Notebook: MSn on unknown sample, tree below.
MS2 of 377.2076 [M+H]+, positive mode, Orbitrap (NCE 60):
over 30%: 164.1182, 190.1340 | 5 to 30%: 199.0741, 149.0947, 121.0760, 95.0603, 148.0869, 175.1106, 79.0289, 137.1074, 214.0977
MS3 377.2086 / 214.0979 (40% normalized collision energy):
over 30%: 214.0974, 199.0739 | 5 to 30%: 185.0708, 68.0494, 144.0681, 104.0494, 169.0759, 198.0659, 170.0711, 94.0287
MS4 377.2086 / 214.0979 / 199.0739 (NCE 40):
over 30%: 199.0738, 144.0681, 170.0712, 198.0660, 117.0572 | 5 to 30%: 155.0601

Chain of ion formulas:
C21H25N6O+, minus C9H13N3 gives C12H12N3O+, minus CH3 gives C11H9N3O+
formula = C21H24N6O
smiles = CC(C)c1nccc(N2CCN(c3cc(=O)[nH]nc3-c3ccccc3)CC2)n1
